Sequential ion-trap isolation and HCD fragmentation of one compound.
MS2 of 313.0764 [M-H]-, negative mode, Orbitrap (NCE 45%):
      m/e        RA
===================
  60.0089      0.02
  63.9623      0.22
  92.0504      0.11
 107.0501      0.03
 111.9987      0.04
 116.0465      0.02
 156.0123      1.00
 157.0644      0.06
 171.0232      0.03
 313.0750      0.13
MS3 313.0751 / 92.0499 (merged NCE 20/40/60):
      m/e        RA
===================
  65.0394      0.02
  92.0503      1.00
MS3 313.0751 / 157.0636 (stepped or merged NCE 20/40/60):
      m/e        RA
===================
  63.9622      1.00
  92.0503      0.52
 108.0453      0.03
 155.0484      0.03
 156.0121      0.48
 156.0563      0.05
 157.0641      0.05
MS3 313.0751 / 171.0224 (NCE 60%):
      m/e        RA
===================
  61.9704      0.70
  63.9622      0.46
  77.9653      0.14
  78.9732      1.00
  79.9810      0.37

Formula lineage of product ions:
C15H13N4O2S-, minus C9H7N3O2S gives C6H6N-
C15H13N4O2S-, minus C6H6NO2S gives C9H7N3-
C15H13N4O2S-, minus C9H6N2 gives C6H7N2O2S-
Molecular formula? C15H14N4O2S
What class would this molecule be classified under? Pyrazoles
What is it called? sulfaphenazole
Identify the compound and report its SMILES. Nc1ccc(S(=O)(=O)Nc2ccnn2-c2ccccc2)cc1
